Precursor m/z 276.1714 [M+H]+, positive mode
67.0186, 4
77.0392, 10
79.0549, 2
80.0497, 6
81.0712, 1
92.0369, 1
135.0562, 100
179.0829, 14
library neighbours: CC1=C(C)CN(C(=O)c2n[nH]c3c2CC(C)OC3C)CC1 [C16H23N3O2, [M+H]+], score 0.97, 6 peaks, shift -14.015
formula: C15H21N3O2
groups: amide, pyrazole
smiles: CC1Cc2c(C(=O)N3CC=C(C)CC3)n[nH]c2C(C)O1
instrument: Bruker timsTOF Pro 2
collision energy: 60 eV
ccs: 165.9
